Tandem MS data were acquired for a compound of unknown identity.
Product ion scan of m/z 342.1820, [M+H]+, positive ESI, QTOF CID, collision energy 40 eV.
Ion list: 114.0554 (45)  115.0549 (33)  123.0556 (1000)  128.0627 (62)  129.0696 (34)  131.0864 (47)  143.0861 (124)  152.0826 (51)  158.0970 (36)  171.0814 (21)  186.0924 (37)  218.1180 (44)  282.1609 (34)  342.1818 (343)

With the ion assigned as [M+H]+, the free molecule has mass 342.1820 - 1.0073 = 341.1747.
Tolerance 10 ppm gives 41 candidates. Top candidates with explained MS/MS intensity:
C12H23N9OS +0.3 ppm, 97%
C19H23N3O3 +2.3 ppm, 100%
C13H24N7O2P +5.3 ppm, 100%
C12H20FN9O2 +6.8 ppm, 100%
C14H21F2N7O -8.3 ppm, 97%
Tied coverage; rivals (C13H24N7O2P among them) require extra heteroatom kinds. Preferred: C19H23N3O3, +2.3 ppm, RDBE 10.
Fragment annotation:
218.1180 C13H16NO2+, loss of C6H8N2O
186.0924 C12H12NO+, loss of C7H12N2O2
152.0826 C7H10N3O+, loss of C12H14O2
143.0861 C11H11+, loss of C8H13N3O3
131.0864 C10H11+, loss of C9H13N3O3
128.0627 C10H8+, loss of C9H16N3O3
123.0556 C6H7N2O+, loss of C13H17NO2
Suggested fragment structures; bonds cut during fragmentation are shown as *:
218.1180 *N1CCC(C(=O)OC)(c2ccccc2)CC1
123.0556 *C(=O)c1cc(C)nn1C
Thus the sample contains methyl 1-(1,3-dimethyl-1H-pyrazole-5-carbonyl)-4-phenylpiperidine-4-carboxylate (C19H23N3O3), drawn as COC(=O)C1(c2ccccc2)CCN(C(=O)c2cc(C)nn2C)CC1.
